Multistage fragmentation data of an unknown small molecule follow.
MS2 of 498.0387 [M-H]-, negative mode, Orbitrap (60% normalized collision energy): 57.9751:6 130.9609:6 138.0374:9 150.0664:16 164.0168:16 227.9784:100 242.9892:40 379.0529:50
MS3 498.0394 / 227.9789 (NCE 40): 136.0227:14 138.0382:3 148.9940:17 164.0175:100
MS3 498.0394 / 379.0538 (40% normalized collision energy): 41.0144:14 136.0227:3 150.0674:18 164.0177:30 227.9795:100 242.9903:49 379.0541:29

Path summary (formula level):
C18H20N5O4S4-, minus C10H14N4OS2 gives C8H6NO3S2-
Formula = C18H21N5O4S4
Smiles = CCSc1nnc(NC(=O)C2CCN(S(=O)(=O)c3ccc4c(c3)sc(=O)n4C)CC2)s1
